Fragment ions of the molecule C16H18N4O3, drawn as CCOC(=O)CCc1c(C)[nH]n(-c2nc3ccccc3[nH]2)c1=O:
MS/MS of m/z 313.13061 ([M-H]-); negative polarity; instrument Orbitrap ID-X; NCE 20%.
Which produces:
(313.12961,1.000)
(213.07724,0.383)
(267.08768,0.082)
(225.07727,0.066)
